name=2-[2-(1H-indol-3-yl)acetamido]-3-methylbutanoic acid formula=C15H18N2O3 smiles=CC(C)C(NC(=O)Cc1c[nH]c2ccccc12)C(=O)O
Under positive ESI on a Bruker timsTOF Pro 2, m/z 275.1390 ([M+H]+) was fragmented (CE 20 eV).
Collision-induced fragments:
major, > 30 %: [130.065]
moderate, 5–30 %: [229.134 / 118.087 / 72.081]
Collision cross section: 162.2
